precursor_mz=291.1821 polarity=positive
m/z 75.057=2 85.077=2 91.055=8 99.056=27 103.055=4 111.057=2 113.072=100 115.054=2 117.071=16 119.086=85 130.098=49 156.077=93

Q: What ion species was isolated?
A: [M+H]+
Q: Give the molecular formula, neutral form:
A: C15H22N4O2
Q: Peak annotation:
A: 156.077 C6H10N3O2+; 130.098 C5H12N3O+; 119.086 C9H11+; 113.072 C5H9N2O+; 99.056 C4H7N2O+
Q: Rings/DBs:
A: 7
Q: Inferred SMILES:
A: CNC(=O)NC1CN(C(=O)NCCc2cccc(C)c2)C1
Q: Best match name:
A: 3-[(methylcarbamoyl)amino]-N-[2-(3-methylphenyl)ethyl]azetidine-1-carboxamide
Q: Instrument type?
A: Bruker timsTOF Pro 2
Q: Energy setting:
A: 40 eV
Q: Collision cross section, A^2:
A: 166.9
